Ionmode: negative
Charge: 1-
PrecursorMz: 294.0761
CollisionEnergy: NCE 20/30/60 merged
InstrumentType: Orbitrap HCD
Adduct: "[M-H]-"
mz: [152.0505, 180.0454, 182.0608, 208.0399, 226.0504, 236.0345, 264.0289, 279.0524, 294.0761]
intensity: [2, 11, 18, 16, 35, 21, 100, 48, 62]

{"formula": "C17H13NO4", "fragments": "279.0524 C16H9NO4-; 264.0289 C15H6NO4-; 236.0345 C14H6NO3-", "neutral_losses": "CH3 (a methyl radical) to 279.0524", "class": "Aristolactams", "np_class": "Alkaloids; Tyrosine alkaloids", "smiles": "COc1c(OC)c(O)c2c3c(cc4ccccc42)NC(=O)c13", "name": "Piperolactam D", "main_genus": "Piper"}
